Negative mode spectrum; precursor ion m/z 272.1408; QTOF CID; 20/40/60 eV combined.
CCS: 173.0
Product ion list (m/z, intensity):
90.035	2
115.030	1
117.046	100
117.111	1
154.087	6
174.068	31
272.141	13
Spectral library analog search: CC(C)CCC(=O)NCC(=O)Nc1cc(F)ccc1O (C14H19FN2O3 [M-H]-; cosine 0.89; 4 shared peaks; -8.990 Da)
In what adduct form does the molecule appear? [M-H]-
Give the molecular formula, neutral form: C15H19N3O2
Give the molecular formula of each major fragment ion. 174.068 C9H8N3O-; 154.087 C8H12NO2-; 117.046 C7H5N2-
Translate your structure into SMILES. CC(C)CCC(=O)NCC(=O)Nc1ccc(C#N)cc1
